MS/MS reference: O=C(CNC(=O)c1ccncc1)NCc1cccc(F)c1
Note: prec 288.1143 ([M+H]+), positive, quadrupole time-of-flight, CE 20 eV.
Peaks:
135.0559 / 999, 288.1149 / 390, 163.0508 / 369
Ion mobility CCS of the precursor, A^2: 179.8
